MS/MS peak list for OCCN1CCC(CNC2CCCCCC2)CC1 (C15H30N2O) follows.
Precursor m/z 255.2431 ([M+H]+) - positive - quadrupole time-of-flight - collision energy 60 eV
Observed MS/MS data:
above 30% of base peak: [98.097 [C6H12N+]; 142.123 [C8H16NO+]]
5-30%: [69.069 [C5H9+]; 70.065 [C4H8N+]; 82.065 [C5H8N+]; 88.076 [C4H10NO+]; 100.076 [C5H10NO+]]
below 5%: [68.049 [C4H6N+]; 74.060 [C3H8NO+]; 79.054 [C6H7+]; 81.070 [C6H9+]; 94.064 [C6H8N+]; 96.081 [C6H10N+]; 114.092 [C6H12NO+]; 124.113 [C8H14N+]]
CCS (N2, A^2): 161.0
